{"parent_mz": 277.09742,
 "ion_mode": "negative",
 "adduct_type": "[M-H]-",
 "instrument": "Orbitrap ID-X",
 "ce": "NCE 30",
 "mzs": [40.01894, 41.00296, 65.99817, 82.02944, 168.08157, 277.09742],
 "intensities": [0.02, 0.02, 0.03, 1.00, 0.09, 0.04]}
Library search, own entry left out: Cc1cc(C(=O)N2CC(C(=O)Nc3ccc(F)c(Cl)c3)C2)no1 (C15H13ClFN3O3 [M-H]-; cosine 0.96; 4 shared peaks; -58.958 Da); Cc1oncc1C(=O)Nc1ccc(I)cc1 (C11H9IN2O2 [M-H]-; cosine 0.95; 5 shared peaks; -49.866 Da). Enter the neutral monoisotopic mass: 278.1055. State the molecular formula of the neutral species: C17H14N2O2. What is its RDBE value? 12. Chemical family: Benzenoids > Benzene and substituted derivatives > Biphenyls and derivatives. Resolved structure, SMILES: CC(O)=C(C#N)C(=O)Nc1ccc(-c2ccccc2)cc1. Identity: hDHODH-IN-1.
